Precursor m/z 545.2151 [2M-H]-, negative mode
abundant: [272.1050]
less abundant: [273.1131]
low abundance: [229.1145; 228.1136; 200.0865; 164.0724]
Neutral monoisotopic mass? 273.1113. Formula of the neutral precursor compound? C14H15N3O3. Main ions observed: 272.1050 C14H14N3O3-, 228.1136 C13H14N3O-, 164.0724 C9H10NO2-. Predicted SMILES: Cn1cc(C(=O)Nc2ccc(CCC(=O)O)cc2)cn1. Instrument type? Bruker timsTOF Pro 2. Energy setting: stepped 20/40/60 eV. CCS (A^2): 219.1.
